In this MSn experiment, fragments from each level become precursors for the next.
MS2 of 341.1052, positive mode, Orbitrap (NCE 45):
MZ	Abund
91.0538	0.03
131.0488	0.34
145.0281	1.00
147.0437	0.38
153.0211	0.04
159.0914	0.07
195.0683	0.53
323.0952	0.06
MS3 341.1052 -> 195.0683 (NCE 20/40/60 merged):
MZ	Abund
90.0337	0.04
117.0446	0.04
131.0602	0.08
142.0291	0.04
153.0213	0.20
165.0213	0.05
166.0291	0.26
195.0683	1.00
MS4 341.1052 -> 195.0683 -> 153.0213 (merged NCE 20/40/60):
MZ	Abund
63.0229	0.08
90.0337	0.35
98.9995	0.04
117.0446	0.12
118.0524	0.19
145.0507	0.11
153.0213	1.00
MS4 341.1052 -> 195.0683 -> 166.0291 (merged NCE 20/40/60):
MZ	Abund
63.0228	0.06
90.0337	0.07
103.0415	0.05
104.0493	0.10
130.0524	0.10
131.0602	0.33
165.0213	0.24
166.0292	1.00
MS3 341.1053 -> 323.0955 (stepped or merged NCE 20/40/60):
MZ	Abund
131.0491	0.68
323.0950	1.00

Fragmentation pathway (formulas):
C19H18ClN2O2+ -(C9H6O2)-> C10H12ClN2+ -(C3H6)-> C7H6ClN2+
C19H18ClN2O2+ -(C9H6O2)-> C10H12ClN2+ -(C2H5)-> C8H7ClN2+
C19H18ClN2O2+ -(H2O)-> C19H16ClN2O+
- State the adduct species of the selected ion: [M+H]+
- Give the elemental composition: C19H17ClN2O2
- Please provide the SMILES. O=C(Nc1cccc(Cl)c1N1CCCC1)c1cc2ccccc2o1
